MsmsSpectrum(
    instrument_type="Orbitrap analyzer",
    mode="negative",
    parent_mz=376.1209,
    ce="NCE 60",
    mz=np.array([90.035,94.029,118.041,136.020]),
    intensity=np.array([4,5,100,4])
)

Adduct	[M-H]-
Candidate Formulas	C23H15N5O (+1.4 ppm), C20H16FN5O2 (-1.7 ppm), C14H24ClN5O3S (-1.8 ppm), C23H23NS2 (+2.6 ppm); 54 CHNOPSFCl formulas within 5 ppm
Formula	C20H16FN5O2
Fragments	136.020 C7H3FNO-, 118.041 C6H4N3-, 94.029 C5H4NO-
Groups	amide, benzene ring, pyridine, aryl fluoride
Smiles	C(=O)(Cn1nnc2ccccc21)NCc1ccc(Oc2cccnc2)c(F)c1
Name	2-(1H-1,2,3-benzotriazol-1-yl)-N-{[3-fluoro-4-(pyridin-3-yloxy)phenyl]methyl}acetamide
